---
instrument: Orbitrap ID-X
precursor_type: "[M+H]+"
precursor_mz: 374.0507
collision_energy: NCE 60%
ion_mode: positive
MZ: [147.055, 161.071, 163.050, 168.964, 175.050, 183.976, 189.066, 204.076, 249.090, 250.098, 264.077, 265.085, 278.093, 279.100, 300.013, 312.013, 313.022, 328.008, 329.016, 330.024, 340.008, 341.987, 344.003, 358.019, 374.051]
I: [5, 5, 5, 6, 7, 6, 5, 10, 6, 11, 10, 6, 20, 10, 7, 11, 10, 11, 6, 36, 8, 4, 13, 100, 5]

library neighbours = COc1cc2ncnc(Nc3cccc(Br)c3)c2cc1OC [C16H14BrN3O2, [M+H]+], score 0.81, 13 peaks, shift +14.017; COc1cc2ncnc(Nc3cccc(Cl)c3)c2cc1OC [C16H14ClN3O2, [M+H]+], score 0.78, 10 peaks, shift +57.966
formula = C17H16BrN3O2
fragments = 358.019 C16H13BrN3O2+, 344.003 C15H11BrN3O2+, 330.024 C15H13BrN3O+, 328.008 C15H11BrN3O+, 278.093 C16H12N3O2+
name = EBE-A22
smiles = COc1cc2ncnc(N(C)c3cccc(Br)c3)c2cc1OC
